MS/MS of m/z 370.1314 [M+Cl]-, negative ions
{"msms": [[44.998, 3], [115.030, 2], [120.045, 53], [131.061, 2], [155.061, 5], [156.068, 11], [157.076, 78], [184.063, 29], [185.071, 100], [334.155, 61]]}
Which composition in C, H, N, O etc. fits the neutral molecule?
C20H21N3O2
Which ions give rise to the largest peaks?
334.155 C20H20N3O2-, 185.071 C11H9N2O-, 157.076 C10H9N2-, 156.068 C10H8N2-, 155.061 C10H7N2-, 120.045 C7H6NO-
Which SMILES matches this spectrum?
C1(c2nc3ccc(C)cc3[nH]2)CC(=O)N(c2ccc(OCC)cc2)C1
MS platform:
Orbitrap ID-X, MSn scans merged into one pseudo-MS2
Energy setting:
merged NCE 15/20/40/60
